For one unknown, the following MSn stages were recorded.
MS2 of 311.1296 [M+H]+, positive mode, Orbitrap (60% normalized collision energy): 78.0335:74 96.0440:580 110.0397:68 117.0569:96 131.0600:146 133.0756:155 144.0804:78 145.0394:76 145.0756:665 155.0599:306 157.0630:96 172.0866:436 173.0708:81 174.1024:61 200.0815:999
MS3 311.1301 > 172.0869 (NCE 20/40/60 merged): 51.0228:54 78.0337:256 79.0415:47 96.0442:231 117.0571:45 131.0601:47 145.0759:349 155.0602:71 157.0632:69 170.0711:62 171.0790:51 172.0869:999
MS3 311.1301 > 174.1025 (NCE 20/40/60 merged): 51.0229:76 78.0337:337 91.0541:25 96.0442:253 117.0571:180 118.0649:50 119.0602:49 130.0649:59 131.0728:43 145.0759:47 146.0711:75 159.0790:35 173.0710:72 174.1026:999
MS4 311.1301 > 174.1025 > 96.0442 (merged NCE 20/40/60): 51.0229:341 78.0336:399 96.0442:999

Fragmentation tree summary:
C17H16FN4O+ -(C7H6FNO)-> C10H10N3+
C17H16FN4O+ -(C7H4FNO)-> C10H12N3+
- Determine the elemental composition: C17H15FN4O
- SMILES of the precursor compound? CCc1c(C(=O)Nc2cccc(F)c2)cnn1-c1ccccn1
